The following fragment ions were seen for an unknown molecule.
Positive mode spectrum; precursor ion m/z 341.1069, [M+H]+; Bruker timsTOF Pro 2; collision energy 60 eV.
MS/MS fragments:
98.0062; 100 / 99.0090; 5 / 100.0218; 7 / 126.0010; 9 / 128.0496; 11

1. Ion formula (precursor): C17H17N4O2S+
2. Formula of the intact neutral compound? C17H16N4O2S
3. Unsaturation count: 12
4. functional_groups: amide; benzene ring; pyridine; thiazole
5. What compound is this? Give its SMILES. CCNC(=O)c1cc(NC(=O)c2cnc(C)s2)nc2ccccc12
